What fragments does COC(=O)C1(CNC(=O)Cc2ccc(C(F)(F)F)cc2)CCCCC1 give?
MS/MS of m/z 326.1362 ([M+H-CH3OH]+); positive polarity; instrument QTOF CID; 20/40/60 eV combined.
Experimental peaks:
326.1368,9.5% 298.1420,100.0% 204.0638,28.6% 159.0423,68.3% 112.1124,48.3%
109.0452,12.1% 95.0858,61.5% 67.0544,10.9%
Ion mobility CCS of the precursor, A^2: 175.1
